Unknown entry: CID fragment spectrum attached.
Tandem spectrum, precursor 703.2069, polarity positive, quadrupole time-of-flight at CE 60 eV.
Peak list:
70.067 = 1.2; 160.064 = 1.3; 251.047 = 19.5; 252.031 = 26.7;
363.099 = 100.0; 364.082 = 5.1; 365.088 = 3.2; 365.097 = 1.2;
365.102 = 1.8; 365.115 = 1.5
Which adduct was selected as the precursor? [2M+Na]+
Anyone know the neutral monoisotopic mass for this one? 340.1093
Precursor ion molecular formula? C30H40N4NaO10S2+
Fragmentation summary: 252.031 C9H11NNaO4S+
Which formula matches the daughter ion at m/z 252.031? C9H11NNaO4S+
Give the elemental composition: C15H20N2O5S
In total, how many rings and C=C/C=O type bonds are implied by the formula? 7
Can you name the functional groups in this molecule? carboxylic acid, amide, sulfonamide, benzene ring
Predicted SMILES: CC(NS(=O)(=O)c1ccccc1)C(=O)NC(CC(=O)O)C1CC1
